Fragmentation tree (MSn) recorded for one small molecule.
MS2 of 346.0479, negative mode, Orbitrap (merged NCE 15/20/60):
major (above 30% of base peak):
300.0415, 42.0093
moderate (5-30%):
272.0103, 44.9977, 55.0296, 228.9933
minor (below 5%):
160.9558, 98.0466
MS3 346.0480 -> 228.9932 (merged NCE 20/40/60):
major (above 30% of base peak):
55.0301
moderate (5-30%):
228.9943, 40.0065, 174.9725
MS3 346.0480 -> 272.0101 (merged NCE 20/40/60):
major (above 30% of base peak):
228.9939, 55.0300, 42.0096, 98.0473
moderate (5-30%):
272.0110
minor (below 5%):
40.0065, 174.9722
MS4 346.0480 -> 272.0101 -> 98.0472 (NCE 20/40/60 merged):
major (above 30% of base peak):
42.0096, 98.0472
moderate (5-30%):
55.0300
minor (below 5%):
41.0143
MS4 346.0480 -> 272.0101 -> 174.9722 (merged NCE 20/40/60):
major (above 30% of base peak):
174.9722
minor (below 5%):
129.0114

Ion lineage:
C12H14Cl2N5O3- -(C3H6O2)-> C9H8Cl2N5O- -(C7H4Cl2O)-> C2H4N5-
C12H14Cl2N5O3- -(C3H6O2)-> C9H8Cl2N5O- -(C2H3N5)-> C7H5Cl2O-
1. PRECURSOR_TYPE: [M+HCOO]-
2. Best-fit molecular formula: C11H13Cl2N5O
3. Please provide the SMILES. CCOc1c(Cl)cc(Cl)cc1CNc1nnnn1C
